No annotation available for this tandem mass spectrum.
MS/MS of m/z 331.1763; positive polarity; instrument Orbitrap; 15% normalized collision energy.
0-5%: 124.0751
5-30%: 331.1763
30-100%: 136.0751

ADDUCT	[M+H]+
FORMULA	C17H22N4O3
SMILES	Cc1cc(C)c(CNC(=O)c2n[nH]c3c2CC(C)OC3C)c(=O)[nH]1
